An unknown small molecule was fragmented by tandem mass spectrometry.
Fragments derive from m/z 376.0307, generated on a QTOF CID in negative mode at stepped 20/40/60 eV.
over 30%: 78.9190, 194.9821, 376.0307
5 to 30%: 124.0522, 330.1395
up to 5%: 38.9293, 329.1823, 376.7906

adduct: [M-H]-
formula: C16H16BrN3O3
smiles: c1(C2CN(C(=O)c3cnn(C)c3)CC2C(=O)O)ccc(Br)cc1
name: rac-(3R,4S)-4-(4-bromophenyl)-1-(1-methyl-1H-pyrazole-4-carbonyl)pyrrolidine-3-carboxylic acid
